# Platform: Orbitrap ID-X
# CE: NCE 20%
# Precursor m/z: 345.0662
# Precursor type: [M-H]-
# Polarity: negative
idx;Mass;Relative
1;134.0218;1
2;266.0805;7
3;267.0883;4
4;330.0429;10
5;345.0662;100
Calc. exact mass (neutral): 346.0736. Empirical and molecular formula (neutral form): C15H14N4O4S. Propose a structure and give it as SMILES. Cc1noc2ncc(NC(=O)c3cccc(NS(C)(=O)=O)c3)cc12.
